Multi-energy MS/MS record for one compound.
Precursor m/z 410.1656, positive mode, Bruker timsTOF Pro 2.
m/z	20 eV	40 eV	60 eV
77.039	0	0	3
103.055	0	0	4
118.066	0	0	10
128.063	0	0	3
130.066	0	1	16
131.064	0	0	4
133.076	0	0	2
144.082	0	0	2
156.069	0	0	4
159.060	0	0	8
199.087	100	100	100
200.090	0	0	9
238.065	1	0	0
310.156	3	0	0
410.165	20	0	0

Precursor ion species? [M+H]+
Empirical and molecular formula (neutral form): C21H23N5O2S
Write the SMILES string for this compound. Cc1nn(-c2ccccc2)c(C)c1C(=O)N1CCCC(C(=O)Nc2nccs2)C1
